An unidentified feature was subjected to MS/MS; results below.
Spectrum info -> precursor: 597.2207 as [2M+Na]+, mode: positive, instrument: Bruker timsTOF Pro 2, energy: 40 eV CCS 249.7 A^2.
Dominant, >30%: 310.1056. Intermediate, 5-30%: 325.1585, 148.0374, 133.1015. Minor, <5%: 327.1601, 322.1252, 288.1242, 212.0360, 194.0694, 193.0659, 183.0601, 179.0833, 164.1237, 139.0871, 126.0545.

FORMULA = C16H17NO4
SMILES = Cc1cccc(C(CC(=O)O)NC(=O)c2ccc(C)o2)c1
